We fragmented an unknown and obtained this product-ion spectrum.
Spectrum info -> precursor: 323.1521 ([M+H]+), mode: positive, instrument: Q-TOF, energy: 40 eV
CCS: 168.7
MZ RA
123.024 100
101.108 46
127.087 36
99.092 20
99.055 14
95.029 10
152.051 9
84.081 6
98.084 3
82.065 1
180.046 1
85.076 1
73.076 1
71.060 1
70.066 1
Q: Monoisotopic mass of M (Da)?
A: 322.1441
Q: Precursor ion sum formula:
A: C15H20FN4O3+
Q: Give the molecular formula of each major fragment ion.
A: 152.051 C8H7FNO+; 127.087 C6H11N2O+; 123.024 C7H4FO+; 101.108 C5H13N2+; 99.092 C5H11N2+; 99.055 C4H7N2O+; 95.029 C6H4F+; 84.081 C5H10N+
Q: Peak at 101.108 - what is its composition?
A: C5H13N2+
Q: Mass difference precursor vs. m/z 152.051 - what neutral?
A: C7H13N3O2
Q: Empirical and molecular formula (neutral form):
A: C15H19FN4O3
Q: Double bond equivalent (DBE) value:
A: 8
Q: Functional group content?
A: amide; urea; benzene ring; aryl fluoride
Q: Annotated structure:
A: C(N)(=O)N1CCCN(C(=O)CNC(=O)c2cccc(F)c2)CC1
Q: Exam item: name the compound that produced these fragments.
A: 4-{2-[(3-fluorophenyl)formamido]acetyl}-1,4-diazepane-1-carboxamide
